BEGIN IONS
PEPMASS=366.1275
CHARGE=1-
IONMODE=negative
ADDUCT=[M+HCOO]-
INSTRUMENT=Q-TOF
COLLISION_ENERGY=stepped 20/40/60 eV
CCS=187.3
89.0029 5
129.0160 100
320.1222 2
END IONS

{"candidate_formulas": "C9H17F2N9S (-0.8 ppm), C16H17F2N3O2 (+1.3 ppm), C19H19N3S (-2.1 ppm), C22H15N3 (+8.4 ppm); 43 CHNOPSFCl formulas within 10 ppm", "formula": "C16H17F2N3O2", "precursor_ion": "C17H18F2N3O4-", "fragments": "129.0160 C6H3F2O-, 89.0029 C6HO-", "name": "3-[2-(3,4-difluorophenoxy)ethyl]-1-[1-(pyridin-4-yl)ethyl]urea", "smiles": "CC(NC(=O)NCCOc1ccc(F)c(F)c1)c1ccncc1"}
